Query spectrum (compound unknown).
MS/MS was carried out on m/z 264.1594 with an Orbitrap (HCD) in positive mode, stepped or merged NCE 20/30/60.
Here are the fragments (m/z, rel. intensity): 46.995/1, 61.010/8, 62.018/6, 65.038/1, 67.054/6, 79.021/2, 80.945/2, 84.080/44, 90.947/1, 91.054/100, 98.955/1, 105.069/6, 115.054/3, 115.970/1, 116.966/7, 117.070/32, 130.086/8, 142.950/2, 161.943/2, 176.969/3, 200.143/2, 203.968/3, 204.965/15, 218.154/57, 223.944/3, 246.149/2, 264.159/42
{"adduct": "[M+H]+", "neutral_mass": "263.1521", "precursor_ion": "C15H22NO3+", "neutral_losses": "CH2O2 (formic acid (or H2O + CO)) to 218.154", "formula": "C15H21NO3", "rdbe": "6", "groups": "carboxylic acid, alcohol, secondary amine, benzene ring", "smiles": "O=C(O)C1(NC(CO)Cc2ccccc2)CCCC1"}
